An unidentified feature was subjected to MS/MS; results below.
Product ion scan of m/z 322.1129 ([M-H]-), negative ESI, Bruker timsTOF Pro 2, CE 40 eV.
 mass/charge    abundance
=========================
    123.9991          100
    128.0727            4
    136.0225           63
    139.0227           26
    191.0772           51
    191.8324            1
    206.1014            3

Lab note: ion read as [M-H]-, so M = 322.1129 + 1.0073 = 323.1202 Da.
Accurate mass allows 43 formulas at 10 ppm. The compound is C16H21NO4S (+3.2 ppm, 7 rings plus double bonds).
Observed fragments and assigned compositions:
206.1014 C12H16NS-, loss of C4H4O4
191.0772 C11H13NS-, loss of C5H7O4
139.0227 C7H7OS-, loss of C9H13NO3
128.0727 C6H10NO2-, loss of C10H10O2S
123.9991 C6H4OS-, loss of C10H16NO3
Spectrum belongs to 1-{2-[4-(methylsulfanyl)phenoxy]propanoyl}piperidine-3-carboxylic acid (C16H21NO4S); structure given as CSc1ccc(OC(C)C(=O)N2CCCC(C(=O)O)C2)cc1.
